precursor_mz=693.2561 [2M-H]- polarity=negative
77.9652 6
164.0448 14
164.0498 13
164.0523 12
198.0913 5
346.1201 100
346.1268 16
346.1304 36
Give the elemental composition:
C17H21N3O3S
In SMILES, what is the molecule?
NS(=O)(=O)N1CCN(C(=O)CCc2ccc3ccccc3c2)CC1
Instrument:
Bruker timsTOF Pro 2
Collision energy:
stepped 20/40/60 eV
